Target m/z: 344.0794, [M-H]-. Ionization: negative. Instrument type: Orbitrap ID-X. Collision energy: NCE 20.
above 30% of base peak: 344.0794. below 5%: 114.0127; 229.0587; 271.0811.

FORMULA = C13H14F3N5OS
SMILES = C1CCc2c(C(F)(F)F)nn(CC(=O)Nc3nnc(C)s3)c2C1
